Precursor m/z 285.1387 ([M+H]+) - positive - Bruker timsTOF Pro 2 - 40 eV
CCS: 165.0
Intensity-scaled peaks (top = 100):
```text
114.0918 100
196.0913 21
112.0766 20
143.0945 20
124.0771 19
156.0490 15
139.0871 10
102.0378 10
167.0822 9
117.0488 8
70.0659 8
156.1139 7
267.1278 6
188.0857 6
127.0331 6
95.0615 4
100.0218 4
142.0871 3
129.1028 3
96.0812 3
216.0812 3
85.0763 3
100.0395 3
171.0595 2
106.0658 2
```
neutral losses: H2O (water) to 267.1278
formula: C12H20N4O2S
groups: lactam; alcohol
smiles: CC(C)c1nsc(NC2CCCN(CCO)C2=O)n1
